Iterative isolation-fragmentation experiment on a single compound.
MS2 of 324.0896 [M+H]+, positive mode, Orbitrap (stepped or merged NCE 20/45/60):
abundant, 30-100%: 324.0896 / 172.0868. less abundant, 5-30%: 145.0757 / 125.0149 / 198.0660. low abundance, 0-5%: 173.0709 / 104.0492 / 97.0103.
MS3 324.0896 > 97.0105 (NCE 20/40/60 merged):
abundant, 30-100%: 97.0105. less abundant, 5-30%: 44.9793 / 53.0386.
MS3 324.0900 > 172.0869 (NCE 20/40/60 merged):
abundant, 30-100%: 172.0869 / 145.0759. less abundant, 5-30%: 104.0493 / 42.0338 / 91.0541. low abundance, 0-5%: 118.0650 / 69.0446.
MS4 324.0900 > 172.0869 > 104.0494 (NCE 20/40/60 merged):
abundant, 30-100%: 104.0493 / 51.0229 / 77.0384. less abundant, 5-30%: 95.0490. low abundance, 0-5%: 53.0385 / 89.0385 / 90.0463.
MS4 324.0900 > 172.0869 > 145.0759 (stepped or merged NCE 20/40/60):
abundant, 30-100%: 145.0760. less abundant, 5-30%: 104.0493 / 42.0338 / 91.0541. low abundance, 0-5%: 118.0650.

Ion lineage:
C18H15ClN3O+ -(C8H5ClO)-> C10H10N3+ -(C3H4N2)-> C7H6N+
C18H15ClN3O+ -(C8H5ClO)-> C10H10N3+ -(CHN)-> C9H9N2+
Best-fit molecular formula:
C18H14ClN3O
Annotation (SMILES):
c1cccc(-c2ncc(NC(=O)Cc3ccc(Cl)cc3)cn2)c1
